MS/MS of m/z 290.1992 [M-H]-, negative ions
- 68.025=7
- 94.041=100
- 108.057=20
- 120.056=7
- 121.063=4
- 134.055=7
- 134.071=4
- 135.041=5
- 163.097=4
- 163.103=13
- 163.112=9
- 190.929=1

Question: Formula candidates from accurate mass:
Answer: C15H25N5O (+1.9 ppm), C12H26FN5O2 (-2.0 ppm), C13H30N3O2P (-3.7 ppm), C14H29NO5 (+6.5 ppm); 7 CHNOPSFCl formulas within 10 ppm
Question: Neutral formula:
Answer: C15H25N5O
Question: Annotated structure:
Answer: CC1CCCCN1C(=O)CN1CCC(c2nnc[nH]2)CC1
Question: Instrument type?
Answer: Bruker timsTOF Pro 2
Question: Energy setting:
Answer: 60 eV
Question: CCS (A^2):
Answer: 181.2
